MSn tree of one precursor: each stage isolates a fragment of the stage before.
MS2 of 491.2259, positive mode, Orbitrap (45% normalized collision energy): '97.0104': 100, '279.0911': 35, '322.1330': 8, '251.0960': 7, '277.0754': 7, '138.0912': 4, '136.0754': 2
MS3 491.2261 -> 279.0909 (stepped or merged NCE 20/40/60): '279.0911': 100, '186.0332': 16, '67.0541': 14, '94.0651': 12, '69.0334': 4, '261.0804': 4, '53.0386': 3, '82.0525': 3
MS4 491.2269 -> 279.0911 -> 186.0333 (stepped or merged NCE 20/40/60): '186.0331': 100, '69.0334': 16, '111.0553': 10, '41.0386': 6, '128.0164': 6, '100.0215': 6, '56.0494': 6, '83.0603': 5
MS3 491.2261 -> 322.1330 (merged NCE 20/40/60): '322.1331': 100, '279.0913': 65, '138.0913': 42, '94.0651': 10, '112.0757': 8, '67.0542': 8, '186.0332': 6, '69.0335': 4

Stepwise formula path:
C23H35N6O2S2+ -(C11H20N2S)-> C12H15N4O2S+
C23H35N6O2S2+ -(C9H15NS)-> C14H20N5O2S+
1. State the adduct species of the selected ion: [M+H]+
2. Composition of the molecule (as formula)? C23H34N6O2S2
3. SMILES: CCCCN(CCNC(=O)C1CCCN(c2nnc(N3CCCC3=O)s2)C1)Cc1cccs1
